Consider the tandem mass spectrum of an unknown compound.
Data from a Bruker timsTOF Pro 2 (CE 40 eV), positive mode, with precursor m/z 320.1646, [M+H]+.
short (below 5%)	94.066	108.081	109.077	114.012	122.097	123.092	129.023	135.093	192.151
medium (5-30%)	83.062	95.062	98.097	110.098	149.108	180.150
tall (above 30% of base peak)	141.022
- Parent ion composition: C16H23ClN5+
- Elemental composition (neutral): C16H22ClN5
- Calc. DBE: 8
- Name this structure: 3-chloro-N-{[(2R,3S)-1-methyl-2-(1-methyl-1H-imidazol-5-yl)piperidin-3-yl]methyl}pyridin-4-amine
- SMILES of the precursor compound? CN1CCCC(CNc2ccncc2Cl)C1c1cncn1C
